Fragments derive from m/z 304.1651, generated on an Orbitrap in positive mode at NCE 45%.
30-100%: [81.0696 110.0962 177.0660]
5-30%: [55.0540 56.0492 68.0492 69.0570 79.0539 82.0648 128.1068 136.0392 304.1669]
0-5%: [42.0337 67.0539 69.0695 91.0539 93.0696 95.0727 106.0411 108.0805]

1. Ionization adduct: [M+H]+
2. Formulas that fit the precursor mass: C14H23F2N3S (-0.8 ppm), C16H21N3O3 (-1.5 ppm), C10H22N7O2P (+1.9 ppm); 12 CHNOPSFCl formulas within 5 ppm
3. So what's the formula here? C16H21N3O3
4. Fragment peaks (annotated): 177.0660 C9H9N2O2+; 110.0962 C7H12N+; 82.0648 C5H8N+; 81.0696 C6H9+; 56.0492 C3H6N+
5. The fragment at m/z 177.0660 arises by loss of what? C7H13NO
6. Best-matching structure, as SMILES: CN(C(=O)Cc1ccc([N+](=O)[O-])cc1)C1CN2CCC1CC2
